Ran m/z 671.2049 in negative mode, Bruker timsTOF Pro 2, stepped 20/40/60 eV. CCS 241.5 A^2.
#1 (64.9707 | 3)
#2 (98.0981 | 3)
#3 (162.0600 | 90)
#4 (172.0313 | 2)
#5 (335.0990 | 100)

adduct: [2M-H]-
formula: C12H18F2N4O3S
groups: sulfone, urea, pyrazole
smiles: CC1CN(C(=O)Nc2cnn(CC(F)F)c2)CCS(=O)(=O)C1
name: N-[1-(2,2-difluoroethyl)-1H-pyrazol-4-yl]-6-methyl-1,1-dioxo-1lambda6,4-thiazepane-4-carboxamide
